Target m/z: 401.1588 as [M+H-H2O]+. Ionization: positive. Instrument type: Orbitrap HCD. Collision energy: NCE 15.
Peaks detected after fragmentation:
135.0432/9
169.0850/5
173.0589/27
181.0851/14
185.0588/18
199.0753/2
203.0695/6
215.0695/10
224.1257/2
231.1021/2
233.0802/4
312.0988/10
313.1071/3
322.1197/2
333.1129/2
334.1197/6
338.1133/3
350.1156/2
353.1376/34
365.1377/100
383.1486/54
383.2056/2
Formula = C22H26O8
Smiles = COc1cc(C2c3cc4c(cc3C(O)C(CO)C2CO)OCO4)cc(OC)c1OC
Name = Picropodophyllol
